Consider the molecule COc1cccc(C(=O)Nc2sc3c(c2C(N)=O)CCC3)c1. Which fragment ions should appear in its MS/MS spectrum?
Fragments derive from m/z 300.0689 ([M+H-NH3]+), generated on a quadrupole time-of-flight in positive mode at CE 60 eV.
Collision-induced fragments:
63.0229 3
77.0387 100
79.0543 7
92.0258 64
107.0494 46
135.0449 13
CCS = 168.0
